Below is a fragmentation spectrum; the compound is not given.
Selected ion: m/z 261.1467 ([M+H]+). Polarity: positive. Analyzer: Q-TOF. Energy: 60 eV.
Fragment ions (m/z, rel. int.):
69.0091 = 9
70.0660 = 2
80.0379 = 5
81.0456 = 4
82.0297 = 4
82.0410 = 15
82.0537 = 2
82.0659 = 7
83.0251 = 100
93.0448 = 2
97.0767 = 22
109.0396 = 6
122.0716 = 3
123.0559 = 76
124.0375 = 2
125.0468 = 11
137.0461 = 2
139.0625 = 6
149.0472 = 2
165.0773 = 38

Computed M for [M+H]+: 261.1467 - 1.0073 = 260.1394
For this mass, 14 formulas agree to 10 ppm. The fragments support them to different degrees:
C9H17FN6O2 -1.1 ppm, 87%
C10H21N4O2P -3.0 ppm, 87%
C12H16N6O +3.3 ppm, 100%
C11H20N2O5 +8.5 ppm, 73%
C9H20N6OS -9.6 ppm, 87%
C12H16N6O explains the most fragment signal, so it is taken as the formula (+3.3 ppm, 8 rings plus double bonds).
Identify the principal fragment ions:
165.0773 C7H9N4O+, loss of C5H8N2
139.0625 C5H7N4O+, loss of C7H10N2
125.0468 C4H5N4O+, loss of C8H12N2
123.0559 C6H7N2O+, loss of C6H10N4
109.0396 C5H5N2O+, loss of C7H12N4
97.0767 C5H9N2+, loss of C7H8N4O
82.0410 C3H4N3+, loss of C9H13N3O
Answer: N-(5-cyclopropyl-4-methyl-4H-1,2,4-triazol-3-yl)-1,3-dimethyl-1H-pyrazole-5-carboxamide; C12H16N6O; n1nc(C2CC2)n(C)c1NC(=O)c1cc(C)nn1C
